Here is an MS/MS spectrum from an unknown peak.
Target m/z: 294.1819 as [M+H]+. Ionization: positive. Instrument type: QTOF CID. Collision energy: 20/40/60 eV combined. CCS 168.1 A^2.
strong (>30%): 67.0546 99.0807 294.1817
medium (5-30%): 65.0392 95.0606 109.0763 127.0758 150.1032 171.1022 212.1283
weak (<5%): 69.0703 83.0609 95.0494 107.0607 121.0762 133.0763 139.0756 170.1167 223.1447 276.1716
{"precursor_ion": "C15H24N3O3+", "formula": "C15H23N3O3", "rdbe": "6", "smiles": "COCC1(C(=O)N2CCOC(c3cnn(C)c3)C2)CCC1"}
